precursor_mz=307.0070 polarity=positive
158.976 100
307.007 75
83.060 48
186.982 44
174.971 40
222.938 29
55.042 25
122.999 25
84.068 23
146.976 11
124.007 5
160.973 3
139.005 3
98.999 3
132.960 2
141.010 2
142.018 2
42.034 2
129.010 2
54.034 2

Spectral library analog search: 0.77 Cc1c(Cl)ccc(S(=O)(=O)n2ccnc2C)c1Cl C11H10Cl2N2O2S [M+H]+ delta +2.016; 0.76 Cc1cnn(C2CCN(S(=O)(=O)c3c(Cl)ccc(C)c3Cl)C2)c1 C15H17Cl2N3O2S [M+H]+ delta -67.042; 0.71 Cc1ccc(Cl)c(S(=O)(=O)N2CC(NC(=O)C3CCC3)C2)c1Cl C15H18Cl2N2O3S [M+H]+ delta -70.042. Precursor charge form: [M+H]+. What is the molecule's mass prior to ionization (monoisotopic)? 305.9997. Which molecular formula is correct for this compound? C11H12Cl2N2O2S. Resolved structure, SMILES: CC1=NCCN1S(=O)(=O)c1cc(C)c(Cl)cc1Cl. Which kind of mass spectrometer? Orbitrap ID-X. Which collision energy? NCE 20/45/60 merged.
